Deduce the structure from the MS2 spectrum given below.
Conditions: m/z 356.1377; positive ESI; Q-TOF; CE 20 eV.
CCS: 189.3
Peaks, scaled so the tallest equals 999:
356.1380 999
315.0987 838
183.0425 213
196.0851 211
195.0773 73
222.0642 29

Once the [M+Na]+ adduct is accounted for, M = 356.1377 - 22.9892 = 333.1485 Da.
Mass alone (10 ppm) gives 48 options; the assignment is C20H19N3O2, error +2.3 ppm, RDBE 13.
Identify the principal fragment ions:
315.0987 C17H14N3NaO2+, loss of C3H5
196.0851 C10H11N3Na+, loss of C10H8O2
183.0425 C10H8NaO2+, loss of C10H11N3
Cleavage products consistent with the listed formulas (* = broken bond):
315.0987 *Oc1ccccc1C(=O)Nc1nn(-c2ccccc2)cc1C
196.0851 *Nc1nn(-c2ccccc2)cc1C
183.0425 *C(=O)c1ccccc1OCC=C
In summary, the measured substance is C=CCOc1ccccc1C(=O)Nc1nn(-c2ccccc2)cc1C, of composition C20H19N3O2.
